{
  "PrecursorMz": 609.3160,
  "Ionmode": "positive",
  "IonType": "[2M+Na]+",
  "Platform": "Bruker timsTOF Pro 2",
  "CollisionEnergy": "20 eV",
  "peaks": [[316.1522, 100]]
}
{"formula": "C16H23NO4"}
